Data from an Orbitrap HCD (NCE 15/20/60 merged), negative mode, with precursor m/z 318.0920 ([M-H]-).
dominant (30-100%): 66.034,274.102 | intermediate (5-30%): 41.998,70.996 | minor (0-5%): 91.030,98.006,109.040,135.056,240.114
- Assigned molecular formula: C15H17N3O3S
- Which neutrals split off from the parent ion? CO2 (carbon dioxide) to 274.102
- Annotation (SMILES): Cc1nc(C2CCN(C(=O)c3ccc[nH]3)CC2)sc1C(=O)O
- Compound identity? 4-methyl-2-[1-(1H-pyrrole-2-carbonyl)piperidin-4-yl]-1,3-thiazole-5-carboxylic acid
